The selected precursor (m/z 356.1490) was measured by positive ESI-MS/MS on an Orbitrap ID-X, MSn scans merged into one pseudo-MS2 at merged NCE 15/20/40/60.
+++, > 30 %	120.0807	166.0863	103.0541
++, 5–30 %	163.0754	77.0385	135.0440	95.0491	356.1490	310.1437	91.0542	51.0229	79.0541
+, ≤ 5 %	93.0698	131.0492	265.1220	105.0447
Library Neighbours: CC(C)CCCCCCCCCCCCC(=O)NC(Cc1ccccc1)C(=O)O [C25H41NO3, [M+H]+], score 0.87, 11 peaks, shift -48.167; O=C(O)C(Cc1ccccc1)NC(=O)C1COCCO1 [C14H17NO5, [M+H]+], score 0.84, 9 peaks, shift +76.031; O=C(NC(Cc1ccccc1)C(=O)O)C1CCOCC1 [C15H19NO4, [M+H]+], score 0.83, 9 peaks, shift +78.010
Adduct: [M+H]+
Neutral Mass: 355.1420
Candidate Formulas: C20H21NO5 (-0.7 ppm), C11H23FN5O5P (-1.0 ppm), C13H24ClF2N5S (+2.3 ppm), C21H25NS2 (-3.1 ppm), C13H26FN3O3S2 (+5.0 ppm); 31 CHNOPSFCl formulas within 5 ppm
Formula: C20H21NO5
Fragments: 166.0863 C9H12NO2+; 120.0807 C8H10N+; 103.0541 C8H7+
Class: Organic acids and derivatives > Carboxylic acids and derivatives
Smiles: O=C(Cc1ccc2c(c1)OCCCO2)NC(Cc1ccccc1)C(=O)O
